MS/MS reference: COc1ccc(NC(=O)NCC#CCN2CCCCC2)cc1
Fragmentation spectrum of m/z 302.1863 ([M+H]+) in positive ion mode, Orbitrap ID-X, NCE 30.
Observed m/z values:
# short (0-5%)
84.0807 [C5H10N+],86.0963 [C5H12N+],98.0963 [C6H12N+],136.1120 [C9H14N+],153.1386 [C9H17N2+],174.0914,179.1179 [C10H15N2O+]
# medium (5-30%)
68.0494 [C4H6N+],302.1865 [C17H24N3O2+]
# tall (30-100%)
154.1225,217.0973 [C12H13N2O2+]
